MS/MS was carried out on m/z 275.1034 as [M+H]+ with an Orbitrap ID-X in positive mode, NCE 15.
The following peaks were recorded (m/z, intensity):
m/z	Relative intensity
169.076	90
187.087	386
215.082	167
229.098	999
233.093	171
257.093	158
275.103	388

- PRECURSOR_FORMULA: C14H15N2O4+
- Assign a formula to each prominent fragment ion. 257.093 C14H13N2O3+; 233.093 C12H13N2O3+; 229.098 C13H13N2O2+; 215.082 C12H11N2O2+; 187.087 C11H11N2O+; 169.076 C11H9N2+
- m/z 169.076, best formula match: C11H9N2+
- Mass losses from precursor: H2O (water) to 257.093, C2H2O (ketene) to 233.093, CH2O2 (formic acid (or H2O + CO)) to 229.098
- Chemical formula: C14H14N2O4
- SMILES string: CC(=O)NC(Cc1c[nH]c2ccccc(=O)c12)C(=O)O
